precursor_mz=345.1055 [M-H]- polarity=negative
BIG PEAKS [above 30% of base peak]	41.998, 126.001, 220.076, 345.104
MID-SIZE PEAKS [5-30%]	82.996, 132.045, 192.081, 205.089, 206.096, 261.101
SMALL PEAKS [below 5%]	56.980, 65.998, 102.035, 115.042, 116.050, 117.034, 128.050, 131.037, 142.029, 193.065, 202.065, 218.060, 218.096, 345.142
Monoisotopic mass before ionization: 346.1140
Formulas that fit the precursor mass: C16H18F4N2S (+0.3 ppm), C12H18N4O8 (+0.9 ppm), C14H28Cl2O3S (-2.4 ppm), C21H18N2OS (-3.5 ppm); 46 CHNOPSFCl formulas within 5 ppm
What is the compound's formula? C21H18N2OS
Compound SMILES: O=C(NCC(c1ccccc1)c1c[nH]c2ccccc12)c1cccs1
Instrument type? Orbitrap ID-X, MSn scans merged into one pseudo-MS2
Collision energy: stepped or merged NCE 20/30/40/60
